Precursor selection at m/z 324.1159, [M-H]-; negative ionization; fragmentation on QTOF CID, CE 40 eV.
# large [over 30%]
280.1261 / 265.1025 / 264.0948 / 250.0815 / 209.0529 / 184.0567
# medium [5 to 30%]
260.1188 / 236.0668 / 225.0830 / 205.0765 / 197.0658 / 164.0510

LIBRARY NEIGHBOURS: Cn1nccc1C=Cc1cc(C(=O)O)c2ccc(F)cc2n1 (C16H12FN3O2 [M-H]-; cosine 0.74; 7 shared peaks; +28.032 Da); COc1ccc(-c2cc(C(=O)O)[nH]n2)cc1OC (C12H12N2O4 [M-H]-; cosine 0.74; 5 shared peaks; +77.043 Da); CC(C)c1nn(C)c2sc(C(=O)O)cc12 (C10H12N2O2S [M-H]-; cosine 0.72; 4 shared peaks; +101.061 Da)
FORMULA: C18H16FN3O2
RDBE: 12
SMILES: c1(C=Cc2cn(C)nc2CC)cc(C(=O)O)c2ccc(F)cc2n1
